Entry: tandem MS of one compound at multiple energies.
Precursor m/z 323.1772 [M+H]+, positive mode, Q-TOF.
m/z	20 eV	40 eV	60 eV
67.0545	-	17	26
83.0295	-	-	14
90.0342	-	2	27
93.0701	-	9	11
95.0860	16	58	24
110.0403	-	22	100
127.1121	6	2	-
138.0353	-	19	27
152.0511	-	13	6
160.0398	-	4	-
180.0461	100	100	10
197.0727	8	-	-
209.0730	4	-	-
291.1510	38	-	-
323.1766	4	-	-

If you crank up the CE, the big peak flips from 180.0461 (C9H7FNO2+) to 110.0403 (C6H5FN+).
Assigned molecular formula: C17H23FN2O3. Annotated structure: COC1(C)CC(NC(=O)c2ccc(F)c(NC(C)=O)c2)C1(C)C.
